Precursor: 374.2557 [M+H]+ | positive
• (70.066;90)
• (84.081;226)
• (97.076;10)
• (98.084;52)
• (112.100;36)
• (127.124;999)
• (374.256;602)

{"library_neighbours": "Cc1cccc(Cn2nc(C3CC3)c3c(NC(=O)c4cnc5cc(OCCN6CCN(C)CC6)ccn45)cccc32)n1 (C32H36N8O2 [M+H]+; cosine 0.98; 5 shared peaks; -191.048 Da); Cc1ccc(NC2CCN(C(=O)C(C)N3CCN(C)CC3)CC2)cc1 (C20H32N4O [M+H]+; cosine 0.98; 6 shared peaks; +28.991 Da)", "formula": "C20H31N5O2", "precursor_ion": "C20H32N5O2+", "diagnostic_ions": "84.081 = tetrahydropyridinium (piperidine type)", "groups": "amide, tertiary amine, pyridine, piperidine, piperazine", "smiles": "CC(C(=O)N1CCC(CNC(=O)c2ccccn2)CC1)N1CCN(C)CC1", "name": "N-({1-[2-(4-methylpiperazin-1-yl)propanoyl]piperidin-4-yl}methyl)pyridine-2-carboxamide", "instrument": "Bruker timsTOF Pro 2", "collision_energy": "stepped 20/40/60 eV", "ccs": "190.0"}
